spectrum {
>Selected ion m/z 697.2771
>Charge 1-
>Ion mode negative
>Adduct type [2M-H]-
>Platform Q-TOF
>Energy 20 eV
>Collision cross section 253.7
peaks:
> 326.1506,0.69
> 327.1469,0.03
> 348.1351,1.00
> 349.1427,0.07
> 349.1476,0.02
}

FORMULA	C20H19N3O3
